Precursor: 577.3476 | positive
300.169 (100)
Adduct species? [2M+Na]+. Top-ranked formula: C15H23N3O2. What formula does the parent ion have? C30H46N6NaO4+. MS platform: Bruker timsTOF Pro 2. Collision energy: 20 eV. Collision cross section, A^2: 234.0.
